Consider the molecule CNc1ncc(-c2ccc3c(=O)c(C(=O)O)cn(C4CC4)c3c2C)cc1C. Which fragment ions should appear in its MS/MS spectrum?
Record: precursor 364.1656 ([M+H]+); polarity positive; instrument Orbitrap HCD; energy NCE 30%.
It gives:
320.1752 100
278.1284 6
364.1650 4
279.1361 2
